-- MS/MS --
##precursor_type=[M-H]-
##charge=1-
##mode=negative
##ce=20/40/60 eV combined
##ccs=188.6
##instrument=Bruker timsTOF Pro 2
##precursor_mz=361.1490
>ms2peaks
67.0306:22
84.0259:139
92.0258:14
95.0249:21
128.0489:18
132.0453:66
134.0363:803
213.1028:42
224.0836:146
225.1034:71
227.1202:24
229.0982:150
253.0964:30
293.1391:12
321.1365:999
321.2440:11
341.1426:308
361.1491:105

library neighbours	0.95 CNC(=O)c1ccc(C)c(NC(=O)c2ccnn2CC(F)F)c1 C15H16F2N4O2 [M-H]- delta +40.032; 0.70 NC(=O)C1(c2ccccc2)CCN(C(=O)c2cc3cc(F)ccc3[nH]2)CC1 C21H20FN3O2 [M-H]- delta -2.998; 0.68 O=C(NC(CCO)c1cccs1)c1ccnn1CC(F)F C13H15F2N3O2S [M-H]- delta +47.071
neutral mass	362.1554
formula	C18H20F2N4O2
precursor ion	C18H19F2N4O2-
rdbe	10
groups	amide; benzene ring; pyrazole
smiles	Cc1ccc(C(=O)NCC2CC2)cc1NC(=O)c1ccnn1CC(F)F
